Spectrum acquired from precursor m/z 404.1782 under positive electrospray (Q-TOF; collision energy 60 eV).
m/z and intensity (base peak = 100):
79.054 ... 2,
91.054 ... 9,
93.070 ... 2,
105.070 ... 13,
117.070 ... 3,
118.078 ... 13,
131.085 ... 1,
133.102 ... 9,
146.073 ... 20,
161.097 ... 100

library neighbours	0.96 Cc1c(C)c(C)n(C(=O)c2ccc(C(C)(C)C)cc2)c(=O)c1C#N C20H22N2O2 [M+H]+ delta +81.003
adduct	[M+H]+
candidate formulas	C21H23F2N3O3 (+0.4 ppm), C15H24F2N7O2P (+3.0 ppm), C20H25N3O6 (-8.5 ppm); 110 CHNOPSFCl formulas within 10 ppm
formula	C21H23F2N3O3
smiles	CC(C)(C)c1ccc(C(=O)NCC(=O)NCC(=O)Nc2ccc(F)c(F)c2)cc1
